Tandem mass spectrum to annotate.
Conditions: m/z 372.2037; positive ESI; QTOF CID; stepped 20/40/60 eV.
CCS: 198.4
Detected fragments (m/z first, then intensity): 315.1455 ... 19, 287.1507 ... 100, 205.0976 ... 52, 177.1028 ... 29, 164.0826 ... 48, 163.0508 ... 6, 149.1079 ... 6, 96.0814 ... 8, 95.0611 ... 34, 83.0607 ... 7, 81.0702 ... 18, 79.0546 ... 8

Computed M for [M+H]+: 372.2037 - 1.0073 = 371.1964
Searched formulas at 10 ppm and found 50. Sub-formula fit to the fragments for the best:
C19H25N5O3 +1.8 ppm, 100%
C17H30N3O4P -2.6 ppm, 100%
C14H26ClN9O +4.1 ppm, 100%
C13H26N9O2P +4.6 ppm, 100%
Coverage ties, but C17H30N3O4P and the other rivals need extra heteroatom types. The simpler C19H25N5O3 is right (+1.8 ppm; RDBE 10).
With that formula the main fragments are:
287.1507 C15H19N4O2+, loss of C4H7NO
205.0976 C11H13N2O2+, loss of C8H13N3O
177.1028 C10H13N2O+, loss of C9H13N3O2
164.0826 C8H10N3O+, loss of C11H16N2O2
95.0611 C5H7N2+, loss of C14H19N3O3
Candidate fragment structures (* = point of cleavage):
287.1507 *C1(NC(=O)c2cc(Cn3cc(C)cn3)on2)CCCCC1
205.0976 *Cc1cc(C(=O)NC2(*)CCCCC2)no1
164.0826 *c1cc(Cn2cc(C)cn2)on1
95.0611 *Cn1cc(C)cn1
Our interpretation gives 5-[(4-methyl-1H-pyrazol-1-yl)methyl]-N-{1-[(prop-2-en-1-yl)carbamoyl]cyclohexyl}-1,2-oxazole-3-carboxamide (C19H25N5O3): C=CCNC(=O)C1(NC(=O)c2cc(Cn3cc(C)cn3)on2)CCCCC1
